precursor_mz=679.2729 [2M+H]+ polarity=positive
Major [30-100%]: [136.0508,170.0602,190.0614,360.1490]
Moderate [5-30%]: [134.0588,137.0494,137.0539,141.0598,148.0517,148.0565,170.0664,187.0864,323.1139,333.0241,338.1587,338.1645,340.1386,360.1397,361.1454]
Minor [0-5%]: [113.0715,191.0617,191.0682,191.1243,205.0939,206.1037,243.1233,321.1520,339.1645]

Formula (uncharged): C17H17N5O3. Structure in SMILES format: Cc1cc(C(N)=O)ccc1NC(=O)CCn1nc2ccccn2c1=O. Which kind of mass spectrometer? Bruker timsTOF Pro 2. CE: 60 eV. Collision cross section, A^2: 244.2.
